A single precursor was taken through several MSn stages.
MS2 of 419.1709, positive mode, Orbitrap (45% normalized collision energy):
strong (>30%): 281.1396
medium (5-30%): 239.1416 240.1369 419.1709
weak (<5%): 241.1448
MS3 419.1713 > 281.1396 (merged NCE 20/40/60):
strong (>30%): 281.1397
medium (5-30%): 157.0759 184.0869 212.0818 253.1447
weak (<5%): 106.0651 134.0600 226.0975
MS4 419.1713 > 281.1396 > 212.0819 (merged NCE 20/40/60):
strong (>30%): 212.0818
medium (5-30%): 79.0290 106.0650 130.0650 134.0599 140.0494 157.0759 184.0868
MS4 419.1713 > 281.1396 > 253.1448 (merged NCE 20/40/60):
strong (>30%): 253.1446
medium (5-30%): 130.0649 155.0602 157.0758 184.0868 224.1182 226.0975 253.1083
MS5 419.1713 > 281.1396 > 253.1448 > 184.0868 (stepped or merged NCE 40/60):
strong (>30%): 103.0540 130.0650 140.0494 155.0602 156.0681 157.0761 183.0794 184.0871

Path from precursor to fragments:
C23H23N4O4+ -(C7H6O3)-> C16H17N4O+ -(C4H7N)-> C12H10N3O+
C23H23N4O4+ -(C7H6O3)-> C16H17N4O+ -(CO)-> C15H17N4+ -(C4H7N)-> C11H10N3+
adduct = [M+H]+
formula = C23H22N4O4
smiles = O=C(COc1ccc2c(c1)OCO2)Nc1ccc(-c2ccc(N3CCCC3)nn2)cc1
